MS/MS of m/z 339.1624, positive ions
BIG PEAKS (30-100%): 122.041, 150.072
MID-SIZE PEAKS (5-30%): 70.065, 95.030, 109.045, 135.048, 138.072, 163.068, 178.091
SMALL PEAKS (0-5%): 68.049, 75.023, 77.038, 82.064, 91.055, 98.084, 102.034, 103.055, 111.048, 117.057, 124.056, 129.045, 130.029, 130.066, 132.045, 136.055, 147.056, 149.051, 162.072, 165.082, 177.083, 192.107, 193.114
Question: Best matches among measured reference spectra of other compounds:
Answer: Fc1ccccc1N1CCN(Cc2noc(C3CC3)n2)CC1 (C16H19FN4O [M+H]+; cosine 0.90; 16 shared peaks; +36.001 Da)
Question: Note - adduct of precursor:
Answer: [M+H]+
Question: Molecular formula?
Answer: C19H19FN4O
Question: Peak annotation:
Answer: 178.091 C10H11FN2+, 150.072 C9H9FN+, 122.041 C7H5FN+, 95.030 C6H4F+, 70.065 C4H8N+
Question: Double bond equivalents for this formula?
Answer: 12
Question: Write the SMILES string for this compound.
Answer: O=c1[nH]c(CN2CCN(c3ccccc3F)CC2)nc2ccccc12
Question: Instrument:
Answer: Bruker timsTOF Pro 2
Question: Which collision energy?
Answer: 60 eV
Question: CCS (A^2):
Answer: 181.8
